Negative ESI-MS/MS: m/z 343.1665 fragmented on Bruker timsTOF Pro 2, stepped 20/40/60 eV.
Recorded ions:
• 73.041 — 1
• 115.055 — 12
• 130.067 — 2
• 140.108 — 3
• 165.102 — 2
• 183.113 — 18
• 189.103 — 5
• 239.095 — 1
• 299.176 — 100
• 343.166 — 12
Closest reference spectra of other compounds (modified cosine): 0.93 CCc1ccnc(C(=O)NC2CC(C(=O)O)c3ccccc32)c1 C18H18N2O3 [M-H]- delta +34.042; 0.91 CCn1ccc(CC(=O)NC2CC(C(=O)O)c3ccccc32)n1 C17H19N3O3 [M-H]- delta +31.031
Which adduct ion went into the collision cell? [M-H]-
Which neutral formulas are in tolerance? C19H24N2O4 (+0.5 ppm), C13H30Cl2N4O2 (-2.3 ppm), C15H31F2O2PS (-3.7 ppm), C20H25FN2S (+4.4 ppm), C9H26Cl2N10 (+5.5 ppm); 51 CHNOPSFCl formulas within 10 ppm
Molecular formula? C19H24N2O4
Tentative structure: c12ccccc1C(NC(=O)CN1CCCCCCC1=O)CC2C(=O)O
